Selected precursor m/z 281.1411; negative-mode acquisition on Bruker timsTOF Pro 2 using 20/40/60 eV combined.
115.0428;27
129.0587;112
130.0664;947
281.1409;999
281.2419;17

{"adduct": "[M-H]-", "formula": "C16H18N4O", "groups": "amide, benzene ring, indole, pyrazole", "smiles": "Cc1ccc2[nH]c(C(=O)Nc3c(C)nn(C)c3C)cc2c1"}
